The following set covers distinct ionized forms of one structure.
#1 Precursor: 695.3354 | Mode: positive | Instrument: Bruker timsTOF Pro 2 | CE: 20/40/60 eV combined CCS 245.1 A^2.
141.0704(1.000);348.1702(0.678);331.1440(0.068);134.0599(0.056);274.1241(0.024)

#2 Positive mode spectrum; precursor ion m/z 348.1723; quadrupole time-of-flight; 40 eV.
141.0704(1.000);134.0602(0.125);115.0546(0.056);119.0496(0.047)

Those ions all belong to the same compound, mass 347.1641 from 695.3354 as [2M+H]+, 347.1650 from 348.1723 as [M+H]+.
FORMULA: C21H21N3O2
FRAGMENTS: from the [M+H]+ precursor, 141.0704 C11H9+, 134.0602 C8H8NO+, 119.0496 C8H7O+
SMILES: c1cccc2cc(CNC(=O)N(C)Cc3cccc(C(N)=O)c3)ccc12
